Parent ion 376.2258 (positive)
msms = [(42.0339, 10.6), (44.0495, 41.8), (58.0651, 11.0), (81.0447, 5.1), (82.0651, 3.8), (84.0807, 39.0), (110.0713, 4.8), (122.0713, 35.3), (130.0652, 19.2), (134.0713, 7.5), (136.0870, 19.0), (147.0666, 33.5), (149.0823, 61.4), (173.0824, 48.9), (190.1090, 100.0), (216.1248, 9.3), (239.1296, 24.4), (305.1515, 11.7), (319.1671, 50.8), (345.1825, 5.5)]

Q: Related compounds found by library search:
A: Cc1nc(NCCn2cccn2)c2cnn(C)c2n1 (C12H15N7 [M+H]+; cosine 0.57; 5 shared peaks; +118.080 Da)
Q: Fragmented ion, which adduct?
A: [M+H]+
Q: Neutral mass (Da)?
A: 375.2171
Q: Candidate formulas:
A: C20H29F4NO (0.0 ppm), C14H31F2N3O6 (+1.1 ppm), C18H34FN3S2 (+1.9 ppm), C21H25N7 (+3.7 ppm), C17H30FN3O5 (+4.2 ppm); 19 CHNOPSFCl formulas within 5 ppm
Q: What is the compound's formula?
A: C21H25N7
Q: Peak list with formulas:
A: 319.1671 C18H19N6+; 190.1090 C9H12N5+; 173.0824 C9H9N4+
Q: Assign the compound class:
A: Piperazines
Q: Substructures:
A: tertiary amine; benzene ring; piperazine; pyrazole; pyrimidine
Q: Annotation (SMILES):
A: Cc1cc(Nc2cc(N3CCN(C)CC3)nc(C=Cc3ccccc3)n2)n[nH]1
Q: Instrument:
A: Orbitrap ID-X
Q: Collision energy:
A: 60% (normalized)
